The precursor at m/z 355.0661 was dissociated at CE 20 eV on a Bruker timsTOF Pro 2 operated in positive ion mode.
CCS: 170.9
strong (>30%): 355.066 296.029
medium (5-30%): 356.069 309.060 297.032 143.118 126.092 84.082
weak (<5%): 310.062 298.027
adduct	[M+H]+
neutral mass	354.0579
fragments	309.060 C14H18BrN2O+; 296.029 C13H15BrNO2+; 143.118 C7H15N2O+; 126.092 C7H12NO+; 84.082 C5H10N+
diagnostic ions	84.082 = tetrahydropyridinium (piperidine type)
formula	C15H19BrN2O3
name	2-(2-bromophenyl)-2-(3-acetamidopiperidin-1-yl)acetic acid
smiles	CC(=O)NC1CCCN(C(C(=O)O)c2ccccc2Br)C1
